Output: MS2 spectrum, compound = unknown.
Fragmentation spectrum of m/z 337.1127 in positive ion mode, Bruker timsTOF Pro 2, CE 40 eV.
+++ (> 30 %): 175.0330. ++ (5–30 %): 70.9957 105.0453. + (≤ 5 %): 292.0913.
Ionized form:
[M+H]+
Neutral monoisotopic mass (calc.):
336.1045
Which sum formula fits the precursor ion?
C18H17N4OS+
Fragment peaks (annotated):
175.0330 C9H7N2S+
Annotate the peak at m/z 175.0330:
C9H7N2S+
Neutral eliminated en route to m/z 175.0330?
C9H10N2O
Chemical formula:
C18H16N4OS
Calc. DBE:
13
What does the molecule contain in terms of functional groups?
amide; aniline nitrogen; benzene ring; pyridine; thiazole
Translate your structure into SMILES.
NC(=O)C1Cc2ccccc2N1Cc1csc(-c2ccccn2)n1
Proposed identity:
(2S)-1-{[2-(pyridin-2-yl)-1,3-thiazol-4-yl]methyl}-2,3-dihydro-1H-indole-2-carboxamide
